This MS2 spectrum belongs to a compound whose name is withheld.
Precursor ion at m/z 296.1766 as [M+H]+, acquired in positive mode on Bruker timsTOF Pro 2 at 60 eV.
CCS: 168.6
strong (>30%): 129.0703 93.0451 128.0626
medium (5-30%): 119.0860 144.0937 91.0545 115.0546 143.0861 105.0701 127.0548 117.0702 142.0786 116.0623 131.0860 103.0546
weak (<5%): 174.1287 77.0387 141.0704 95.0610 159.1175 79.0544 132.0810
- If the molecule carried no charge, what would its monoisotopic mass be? 295.1685
- PRECURSOR_FORMULA: C18H22N3O+
- Exercise: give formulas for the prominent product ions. 129.0703 C10H9+; 128.0626 C10H8+; 93.0451 C5H5N2+
- m/z 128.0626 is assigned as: C10H8+
- Which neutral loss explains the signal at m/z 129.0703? C8H13N3O
- Marker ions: 91.0545 = benzyl/tropylium
- Suggest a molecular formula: C18H21N3O
- RDB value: 10
- What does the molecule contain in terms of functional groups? amide; benzene ring; pyrrolidine
- Annotation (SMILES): Cc1ccc(C2CCCN2C(=O)c2nccnc2C)cc1C
- Which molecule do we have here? 2-[2-(3,4-dimethylphenyl)pyrrolidine-1-carbonyl]-3-methylpyrazine
